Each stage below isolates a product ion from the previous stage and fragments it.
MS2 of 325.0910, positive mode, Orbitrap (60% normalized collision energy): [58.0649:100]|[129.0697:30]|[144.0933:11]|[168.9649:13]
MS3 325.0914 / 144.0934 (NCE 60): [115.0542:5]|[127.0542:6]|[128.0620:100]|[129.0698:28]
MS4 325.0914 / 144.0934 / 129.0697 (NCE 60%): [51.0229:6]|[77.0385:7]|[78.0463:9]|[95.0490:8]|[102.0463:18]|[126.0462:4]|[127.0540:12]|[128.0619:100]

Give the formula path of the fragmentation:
C15H22BrN2O+, minus C4H10BrN2O gives C11H12+, minus CH3 gives C10H9+
Adduct: [M+H]+
Determine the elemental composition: C15H21BrN2O
Structure, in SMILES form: CC(C)(N)C(=O)NCC1(Cc2cccc(Br)c2)CC1
